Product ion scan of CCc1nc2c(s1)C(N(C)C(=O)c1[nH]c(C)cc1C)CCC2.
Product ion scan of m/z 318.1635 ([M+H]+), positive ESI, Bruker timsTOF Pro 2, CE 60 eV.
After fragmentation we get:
strong (>30%): 85.0112 140.0534 [C7H10NS+] 166.0689 [C9H12NS+]
medium (5-30%): 70.0658 [C4H8N+] 94.0656 [C6H8N+] 122.0604 [C7H8NO+] 127.0453 [C6H9NS+] 128.0530 [C6H10NS+]
CCS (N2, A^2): 178.2
